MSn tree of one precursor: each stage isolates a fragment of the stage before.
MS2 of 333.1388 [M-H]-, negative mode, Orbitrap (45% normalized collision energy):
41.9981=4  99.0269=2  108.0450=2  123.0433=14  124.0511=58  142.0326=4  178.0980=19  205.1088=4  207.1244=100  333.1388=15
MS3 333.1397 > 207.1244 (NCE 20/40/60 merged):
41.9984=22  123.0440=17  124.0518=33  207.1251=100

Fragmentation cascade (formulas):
C16H21N4O2S- -(C6H6OS)-> C10H15N4O-
formula: C16H22N4O2S
smiles: C1CC1c1nn(C2CCN(C(=O)C34CSC(C3)C4)CC2)c(=O)[nH]1
